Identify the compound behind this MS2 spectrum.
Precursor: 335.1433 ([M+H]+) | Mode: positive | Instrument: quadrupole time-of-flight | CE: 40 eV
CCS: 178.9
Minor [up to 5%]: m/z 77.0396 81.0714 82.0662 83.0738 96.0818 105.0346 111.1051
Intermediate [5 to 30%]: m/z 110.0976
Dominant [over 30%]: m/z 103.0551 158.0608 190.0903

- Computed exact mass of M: 334.1351
- Any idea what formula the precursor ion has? C17H23N2O3S+
- Major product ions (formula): 190.0903 C8H16NO2S+, 158.0608 C10H8NO+, 111.1051 C7H13N+, 110.0976 C7H12N+, 96.0818 C6H10N+
- Give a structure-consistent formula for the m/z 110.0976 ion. C7H12N+
- Loss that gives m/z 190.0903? C9H7NO
- Which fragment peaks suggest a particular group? 77.0396 = phenyl
- State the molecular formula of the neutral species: C17H22N2O3S
- Number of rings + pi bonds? 8
- List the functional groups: tertiary amine; benzene ring; piperidine
- Enter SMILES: CS(=O)(=O)CC1CCCCN1Cc1ncc(-c2ccccc2)o1
